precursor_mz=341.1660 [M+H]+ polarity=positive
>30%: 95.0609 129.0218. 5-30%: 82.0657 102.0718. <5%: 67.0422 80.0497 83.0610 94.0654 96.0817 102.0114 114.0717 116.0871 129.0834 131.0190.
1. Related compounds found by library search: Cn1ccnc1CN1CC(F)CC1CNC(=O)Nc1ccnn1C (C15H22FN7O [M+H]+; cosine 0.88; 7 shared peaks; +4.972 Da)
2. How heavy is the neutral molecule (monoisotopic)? 340.1579
3. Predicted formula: C15H22ClFN6
4. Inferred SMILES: Cn1ccnc1CN1CC(F)CC1CNCc1c(Cl)cnn1C
5. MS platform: Bruker timsTOF Pro 2
6. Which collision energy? 60 eV
7. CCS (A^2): 175.2
